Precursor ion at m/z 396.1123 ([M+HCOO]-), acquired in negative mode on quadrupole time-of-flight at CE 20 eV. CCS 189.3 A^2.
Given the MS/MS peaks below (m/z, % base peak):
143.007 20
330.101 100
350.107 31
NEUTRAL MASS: 351.1150
FORMULA: C17H19ClFN3O2
FRAGMENTS: 350.107 C17H18ClFN3O2-, 330.101 C17H17ClN3O2-, 143.007 C7H5ClF-
SMILES: Cc1nn(C)cc1C1OCCC1NC(=O)Cc1cccc(Cl)c1F
